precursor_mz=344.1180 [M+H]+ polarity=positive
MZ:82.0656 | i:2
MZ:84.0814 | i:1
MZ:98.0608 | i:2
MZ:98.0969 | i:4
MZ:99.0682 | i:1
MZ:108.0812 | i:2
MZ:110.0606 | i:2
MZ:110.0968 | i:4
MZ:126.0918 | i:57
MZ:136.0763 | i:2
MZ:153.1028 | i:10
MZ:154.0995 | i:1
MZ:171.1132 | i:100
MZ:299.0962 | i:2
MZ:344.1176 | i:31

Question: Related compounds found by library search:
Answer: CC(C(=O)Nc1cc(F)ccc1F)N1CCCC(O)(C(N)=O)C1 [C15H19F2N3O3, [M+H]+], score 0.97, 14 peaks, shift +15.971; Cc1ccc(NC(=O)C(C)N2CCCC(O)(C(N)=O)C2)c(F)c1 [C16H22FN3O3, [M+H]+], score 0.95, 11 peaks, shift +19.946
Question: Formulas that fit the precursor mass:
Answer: C8H18F5N5O2S (+1.7 ppm), C15H19ClFN3O3 (+2.4 ppm), C21H14FN3O (-4.0 ppm), C10H20Cl2FN7O (+4.9 ppm), C11H15F2N9S (-9.3 ppm); 69 CHNOPSFCl formulas within 10 ppm
Question: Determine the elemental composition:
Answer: C15H19ClFN3O3
Question: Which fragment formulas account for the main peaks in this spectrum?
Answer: 171.1132 C8H15N2O2+; 153.1028 C8H13N2O+; 126.0918 C7H12NO+
Question: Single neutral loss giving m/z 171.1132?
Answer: C7H5ClFNO
Question: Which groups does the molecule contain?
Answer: amide, alcohol, tertiary amine, benzene ring, piperidine, aryl fluoride, aryl chloride
Question: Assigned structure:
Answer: N(C(=O)C(C)N1CCCC(O)(C(N)=O)C1)c1cc(Cl)ccc1F
Question: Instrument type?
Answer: Bruker timsTOF Pro 2
Question: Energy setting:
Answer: 20/40/60 eV combined
Question: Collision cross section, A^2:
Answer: 182.6
